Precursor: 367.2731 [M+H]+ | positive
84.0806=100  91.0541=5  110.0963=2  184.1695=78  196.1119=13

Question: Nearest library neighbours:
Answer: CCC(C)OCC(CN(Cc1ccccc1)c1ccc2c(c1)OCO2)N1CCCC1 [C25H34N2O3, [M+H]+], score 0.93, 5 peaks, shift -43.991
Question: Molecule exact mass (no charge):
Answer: 366.2671
Question: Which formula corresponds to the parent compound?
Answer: C24H34N2O
Question: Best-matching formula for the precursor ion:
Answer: C24H35N2O+
Question: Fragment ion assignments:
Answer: 196.1119 C14H14N+; 184.1695 C11H22NO+; 91.0541 C7H7+; 84.0806 C5H10N+
Question: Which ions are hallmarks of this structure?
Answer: 91.0541 = benzyl/tropylium
Question: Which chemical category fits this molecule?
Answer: Benzenoids > Benzene and substituted derivatives > Phenylmethylamines
Question: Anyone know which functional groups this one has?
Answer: tertiary amine, aniline nitrogen, benzene ring, pyrrolidine
Question: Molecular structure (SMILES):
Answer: N1(C(COCC(C)C)CN(Cc2ccccc2)c2ccccc2)CCCC1
Question: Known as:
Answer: bepridil
Question: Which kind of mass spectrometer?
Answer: Orbitrap ID-X
Question: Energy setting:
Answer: NCE 30
